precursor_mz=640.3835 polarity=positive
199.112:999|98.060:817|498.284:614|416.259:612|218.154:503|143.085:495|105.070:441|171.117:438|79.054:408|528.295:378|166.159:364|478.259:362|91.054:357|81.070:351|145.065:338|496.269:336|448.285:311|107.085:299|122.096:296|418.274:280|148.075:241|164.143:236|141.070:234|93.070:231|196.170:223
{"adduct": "[M+H]+", "formula": "C37H53NO8", "fragments": "528.295 C30H42NO7+; 498.284 C29H40NO6+; 218.154 C14H20NO+; 166.159 C11H20N+; 143.085 C11H11+; 105.070 C8H9+; 98.060 C5H8NO+; 79.054 C6H7+", "smiles": "CC(=CC(C)C)C1OC2(CC(=NOC)C1C)CC1CC(CC=C(C)CC(C)C=CC=C3COC4C(O)C(C)=CC(C(=O)O1)C34O)O2", "name": "Moxidectin", "instrument": "Orbitrap ID-X, MSn scans merged into one pseudo-MS2", "collision_energy": "merged NCE 15/20/40/60"}
